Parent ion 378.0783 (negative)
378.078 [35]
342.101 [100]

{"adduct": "[M+Cl]-", "formula": "C18H18ClN3O2", "fragments": "342.101 C18H17ClN3O2-", "smiles": "O=C(CNC(=O)c1cncc(-c2ccc(Cl)cc2)c1)NCC1CC1", "instrument": "Orbitrap ID-X", "collision_energy": "NCE 15%"}
